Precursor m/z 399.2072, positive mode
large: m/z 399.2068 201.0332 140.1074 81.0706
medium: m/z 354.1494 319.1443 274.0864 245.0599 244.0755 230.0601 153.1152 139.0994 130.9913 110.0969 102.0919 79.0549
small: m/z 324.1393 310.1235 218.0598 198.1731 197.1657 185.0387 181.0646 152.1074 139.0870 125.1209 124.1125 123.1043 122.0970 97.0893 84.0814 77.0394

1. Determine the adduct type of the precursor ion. [M+H]+
2. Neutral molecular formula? C18H30N4O4S
3. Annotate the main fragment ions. 319.1443 C12H23N4O4S+; 140.1074 C8H14NO+; 102.0919 C5H12NO+; 81.0706 C6H9+; 79.0549 C6H7+
4. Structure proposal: CN(C)CC1COC2(CCCC2)CN1S(=O)(=O)c1cnn(C2CCOC2)c1
5. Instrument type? Bruker timsTOF Pro 2
6. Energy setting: 40 eV
7. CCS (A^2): 192.9
